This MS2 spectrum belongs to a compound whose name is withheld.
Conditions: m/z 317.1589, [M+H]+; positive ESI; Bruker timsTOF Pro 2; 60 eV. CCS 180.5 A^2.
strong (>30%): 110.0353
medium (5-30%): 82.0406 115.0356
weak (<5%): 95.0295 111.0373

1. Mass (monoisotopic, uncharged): 316.1511
2. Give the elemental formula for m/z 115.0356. C6H5F2+
3. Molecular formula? C14H19F3N4O
4. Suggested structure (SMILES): CC(C)(C)n1cc(NC(=O)N2CC=C(C(F)(F)F)CC2)cn1
